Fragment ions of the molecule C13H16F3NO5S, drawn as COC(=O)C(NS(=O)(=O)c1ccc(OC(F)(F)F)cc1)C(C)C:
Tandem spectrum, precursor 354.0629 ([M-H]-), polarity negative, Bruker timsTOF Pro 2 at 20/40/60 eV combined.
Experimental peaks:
strong (>30%): 84.9912 161.0224 224.9843 294.0422 354.0632
medium (5-30%): 278.9832
weak (<5%): 250.9872 322.0371
CCS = 171.0
